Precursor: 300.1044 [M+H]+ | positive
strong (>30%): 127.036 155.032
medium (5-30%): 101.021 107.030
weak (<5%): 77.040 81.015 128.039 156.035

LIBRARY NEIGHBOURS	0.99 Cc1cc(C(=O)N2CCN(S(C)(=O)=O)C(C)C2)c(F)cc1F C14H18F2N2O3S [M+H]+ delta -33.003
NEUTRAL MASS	299.0969
CANDIDATE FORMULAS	C14H15F2NO4 (+0.7 ppm), C17H14FNO3 (+4.5 ppm), C10H22NO5PS (+5.0 ppm), C12H20F3NS2 (-6.0 ppm); 39 CHNOPSFCl formulas within 10 ppm
FORMULA	C14H15F2NO4
FRAGMENTS	155.032 C8H5F2O+; 127.036 C7H5F2+
RDBE	7
SMILES	Cc1cc(F)c(C(=O)N2CCOC(CC(=O)O)C2)cc1F
INSTRUMENT	Bruker timsTOF Pro 2
COLLISION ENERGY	60 eV
CCS	161.5
